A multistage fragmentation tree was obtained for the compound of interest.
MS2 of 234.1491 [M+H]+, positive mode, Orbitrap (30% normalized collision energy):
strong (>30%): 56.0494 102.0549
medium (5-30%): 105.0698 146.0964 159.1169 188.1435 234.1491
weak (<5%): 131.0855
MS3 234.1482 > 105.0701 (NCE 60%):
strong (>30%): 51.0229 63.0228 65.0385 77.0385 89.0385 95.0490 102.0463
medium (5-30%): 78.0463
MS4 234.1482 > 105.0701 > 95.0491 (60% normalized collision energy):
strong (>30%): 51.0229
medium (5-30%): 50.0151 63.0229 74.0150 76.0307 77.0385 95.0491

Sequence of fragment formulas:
C14H20NO2+ -(C6H11NO2)-> C8H9+
Formula:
C14H19NO2
Q: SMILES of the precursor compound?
C1C(c2ccccc2C)CN(CC(=O)O)C1C
